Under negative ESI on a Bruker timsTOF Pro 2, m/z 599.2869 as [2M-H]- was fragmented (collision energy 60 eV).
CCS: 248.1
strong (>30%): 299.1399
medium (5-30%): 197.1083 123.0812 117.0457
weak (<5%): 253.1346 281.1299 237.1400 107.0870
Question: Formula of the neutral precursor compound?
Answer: C17H20N2O3
Question: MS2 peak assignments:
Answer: 299.1399 C17H19N2O3-; 197.1083 C13H13N2-; 123.0812 C8H11O-
Question: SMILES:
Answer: N#Cc1ccc(N2CCC(C3CCC(C(=O)O)O3)CC2)cc1
Question: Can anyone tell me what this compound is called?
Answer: (2R,5S)-5-[1-(4-cyanophenyl)piperidin-4-yl]oxolane-2-carboxylic acid
